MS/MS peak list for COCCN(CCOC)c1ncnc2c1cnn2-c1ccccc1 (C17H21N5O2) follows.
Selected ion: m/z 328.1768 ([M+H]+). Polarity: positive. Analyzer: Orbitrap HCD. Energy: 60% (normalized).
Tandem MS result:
abundant | 59.0490 [C3H7O+] / 211.0979 / 238.1088 / 250.1089 [C14H12N5+] / 264.1245 [C15H14N5+] / 296.1508 [C16H18N5O+]
less abundant | 44.0494 [C2H6N+] / 123.0237 / 184.0870 / 194.0713 / 195.0663 / 196.0743 / 197.0821 / 221.0824 [C13H9N4+] / 224.0934 [C12H10N5+] / 236.0932 [C13H10N5+] / 270.1349
low abundance | 209.0823 [C12H9N4+] / 251.1164 / 252.1245 [C14H14N5+]
